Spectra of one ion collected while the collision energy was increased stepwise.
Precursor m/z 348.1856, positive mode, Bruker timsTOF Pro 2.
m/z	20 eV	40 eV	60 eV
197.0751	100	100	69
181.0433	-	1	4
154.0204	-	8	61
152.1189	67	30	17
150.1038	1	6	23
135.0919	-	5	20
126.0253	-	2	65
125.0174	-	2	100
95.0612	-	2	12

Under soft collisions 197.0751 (C9H13N2OS+) leads; under hard collisions 125.0174 (C5H5N2S+) leads.
1. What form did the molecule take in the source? [M+H]+
2. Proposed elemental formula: C17H25N5OS
3. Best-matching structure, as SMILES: Cc1nc(CC(C)C)c(NC(=O)N2CCC(c3c[nH]cn3)CC2)s1
